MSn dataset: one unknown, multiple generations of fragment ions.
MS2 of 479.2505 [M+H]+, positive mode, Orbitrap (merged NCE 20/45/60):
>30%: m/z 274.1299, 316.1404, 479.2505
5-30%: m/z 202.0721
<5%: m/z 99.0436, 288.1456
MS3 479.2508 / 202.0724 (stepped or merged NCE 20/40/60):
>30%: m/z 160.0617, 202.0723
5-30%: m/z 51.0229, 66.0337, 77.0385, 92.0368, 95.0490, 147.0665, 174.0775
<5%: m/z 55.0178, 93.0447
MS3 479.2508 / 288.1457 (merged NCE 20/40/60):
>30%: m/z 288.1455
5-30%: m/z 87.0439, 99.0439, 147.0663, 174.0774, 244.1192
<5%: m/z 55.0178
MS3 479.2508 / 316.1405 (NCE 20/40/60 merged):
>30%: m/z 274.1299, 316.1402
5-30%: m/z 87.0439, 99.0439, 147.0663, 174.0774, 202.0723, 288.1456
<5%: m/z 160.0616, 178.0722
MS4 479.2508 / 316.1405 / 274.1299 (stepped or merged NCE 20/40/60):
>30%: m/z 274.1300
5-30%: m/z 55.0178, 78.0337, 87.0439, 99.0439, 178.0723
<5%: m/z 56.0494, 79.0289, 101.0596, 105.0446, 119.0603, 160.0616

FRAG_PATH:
C24H31N8O3+, minus C15H23N3O2 gives C9H8N5O+
C24H31N8O3+, minus C10H13N3O gives C14H18N5O2+
C24H31N8O3+, minus C9H13N3 gives C15H18N5O3+, minus C2H2O gives C13H16N5O2+
{"formula": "C24H30N8O3", "smiles": "O=C(CCc1nnc2ccc(N3CCC4(CC3)OCCO4)nn12)N1CCN(c2ccccn2)CC1"}
